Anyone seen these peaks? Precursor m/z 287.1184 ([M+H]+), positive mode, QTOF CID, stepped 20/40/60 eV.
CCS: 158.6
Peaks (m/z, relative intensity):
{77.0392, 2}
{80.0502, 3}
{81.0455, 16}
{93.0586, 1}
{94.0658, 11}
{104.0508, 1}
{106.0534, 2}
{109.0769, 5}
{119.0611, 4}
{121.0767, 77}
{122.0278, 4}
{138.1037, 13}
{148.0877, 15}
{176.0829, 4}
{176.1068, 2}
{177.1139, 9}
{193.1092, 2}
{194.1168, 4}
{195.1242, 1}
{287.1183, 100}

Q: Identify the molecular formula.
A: C11H18N4O3S
Q: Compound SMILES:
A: C(C)S(=O)(=O)NCC(=O)N1CCCC1c1ccn[nH]1
Q: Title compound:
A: N-{2-oxo-2-[2-(1H-pyrazol-5-yl)pyrrolidin-1-yl]ethyl}ethane-1-sulfonamide
